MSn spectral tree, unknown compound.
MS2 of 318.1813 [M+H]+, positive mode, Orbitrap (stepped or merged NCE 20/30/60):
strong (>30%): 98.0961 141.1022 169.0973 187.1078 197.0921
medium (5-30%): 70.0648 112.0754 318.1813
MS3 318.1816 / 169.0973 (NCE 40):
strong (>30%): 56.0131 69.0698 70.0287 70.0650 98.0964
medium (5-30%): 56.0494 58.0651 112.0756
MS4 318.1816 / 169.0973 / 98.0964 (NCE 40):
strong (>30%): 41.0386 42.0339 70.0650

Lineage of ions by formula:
C17H24N3O3+, minus C9H11NO gives C8H13N2O2+, minus C2HNO2 gives C6H12N+
Proposed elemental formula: C17H23N3O3. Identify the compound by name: 2-(4,4-diethyl-2,5-dioxoimidazolidin-1-yl)-N-(3,5-dimethylphenyl)acetamide. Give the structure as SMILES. N(C(=O)CN1C(=O)NC(CC)(CC)C1=O)c1cc(C)cc(C)c1.
